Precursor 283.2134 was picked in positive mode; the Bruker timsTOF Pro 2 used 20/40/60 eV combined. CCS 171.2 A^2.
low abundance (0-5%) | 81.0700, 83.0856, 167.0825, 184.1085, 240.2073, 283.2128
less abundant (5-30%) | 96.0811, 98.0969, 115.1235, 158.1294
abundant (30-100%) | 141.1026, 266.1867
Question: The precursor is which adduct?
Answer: [M+H]+
Question: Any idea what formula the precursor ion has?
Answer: C14H27N4O2+
Question: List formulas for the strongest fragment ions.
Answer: 266.1867 C14H24N3O2+; 158.1294 C7H16N3O+; 141.1026 C7H13N2O+; 115.1235 C6H15N2+; 98.0969 C6H12N+
Question: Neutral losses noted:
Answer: H3N (ammonia) to 266.1867
Question: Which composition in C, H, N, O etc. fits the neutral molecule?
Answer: C14H26N4O2
Question: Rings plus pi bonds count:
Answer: 4
Question: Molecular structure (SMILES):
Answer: NC(=O)NCC1CCCN(C(=O)NC2CCCCC2)C1
